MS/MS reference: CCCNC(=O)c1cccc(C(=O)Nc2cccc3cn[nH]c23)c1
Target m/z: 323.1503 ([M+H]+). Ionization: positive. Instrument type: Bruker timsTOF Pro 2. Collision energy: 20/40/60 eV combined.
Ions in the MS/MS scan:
[264.077, 1000] C15H10N3O2+,[323.151, 438] C18H19N4O2+,[190.086, 323] C11H12NO2+,[120.045, 151] C7H6NO+,[92.050, 146] C6H6N+,[191.061, 140],[236.082, 101] C14H10N3O+,[162.091, 92] C10H12NO+,[133.029, 75] C8H5O2+,[181.076, 75],[103.018, 70] C7H3O+,[75.023, 68] C6H3+
